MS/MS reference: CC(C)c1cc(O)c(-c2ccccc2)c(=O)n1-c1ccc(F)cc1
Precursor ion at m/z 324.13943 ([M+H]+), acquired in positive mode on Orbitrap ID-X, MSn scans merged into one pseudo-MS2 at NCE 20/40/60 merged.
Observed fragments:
75.02278 11 C6H3+
176.05059 10 C10H7FNO+
190.06612 22
206.09747 15 C12H13FNO+
214.08620 27 C13H12NO2+
293.08474 23 C18H12FNO2+
308.10807 100 C19H15FNO2+
324.13918 71 C20H19FNO2+
